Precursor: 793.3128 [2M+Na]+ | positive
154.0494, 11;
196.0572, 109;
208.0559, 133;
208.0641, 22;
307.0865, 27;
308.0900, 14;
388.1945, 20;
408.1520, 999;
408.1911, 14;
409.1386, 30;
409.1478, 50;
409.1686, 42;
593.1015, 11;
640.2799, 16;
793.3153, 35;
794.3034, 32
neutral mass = 385.1613
formula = C18H22F3N3O3
fragments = 196.0572 C10H8F2NO+
smiles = CC(NC(=O)C1CC(=O)N(Cc2cccc(C(F)(F)F)c2)C1)C(=O)N(C)C
instrument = Bruker timsTOF Pro 2
collision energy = 40 eV
ccs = 255.4
